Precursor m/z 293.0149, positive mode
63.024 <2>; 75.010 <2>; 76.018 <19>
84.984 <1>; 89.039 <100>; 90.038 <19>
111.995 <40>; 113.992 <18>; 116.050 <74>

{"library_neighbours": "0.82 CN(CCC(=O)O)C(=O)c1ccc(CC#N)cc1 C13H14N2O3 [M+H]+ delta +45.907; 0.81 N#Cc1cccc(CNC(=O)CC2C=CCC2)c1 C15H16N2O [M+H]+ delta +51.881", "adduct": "[M+H]+", "formula": "C13H9ClN2O2S", "groups": "sulfone, nitrile, benzene ring, pyridine, aryl chloride", "smiles": "Clc1cccnc1S(=O)(=O)Cc1cccc(C#N)c1", "instrument": "Bruker timsTOF Pro 2", "collision_energy": "60 eV", "ccs": "157.8"}
